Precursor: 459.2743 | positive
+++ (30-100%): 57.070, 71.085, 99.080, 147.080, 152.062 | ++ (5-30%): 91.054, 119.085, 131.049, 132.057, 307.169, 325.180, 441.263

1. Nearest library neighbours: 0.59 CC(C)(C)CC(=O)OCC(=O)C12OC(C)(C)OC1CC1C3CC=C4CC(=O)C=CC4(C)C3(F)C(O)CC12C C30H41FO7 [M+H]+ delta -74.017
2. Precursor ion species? [M+H]+
3. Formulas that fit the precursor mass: C27H38O6 (+0.4 ppm), C23H35ClN8 (-0.6 ppm), C17H39FN6O5S (-3.6 ppm); 53 CHNOPSFCl formulas within 5 ppm
4. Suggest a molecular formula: C27H38O6
5. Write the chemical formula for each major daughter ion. 441.263 C27H37O5+, 307.169 C21H23O2+, 152.062 C12H8+, 147.080 C10H11O+, 99.080 C6H11O+, 91.054 C7H7+, 71.085 C5H11+, 57.070 C4H9+
6. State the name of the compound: prednisolone tebutate
7. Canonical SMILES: CC(C)(C)CC(=O)OCC(=O)C1(O)CCC2C3CCC4=CC(=O)C=CC4(C)C3C(O)CC21C
8. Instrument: Orbitrap ID-X, MSn scans merged into one pseudo-MS2
9. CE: stepped or merged NCE 15/20/40/60
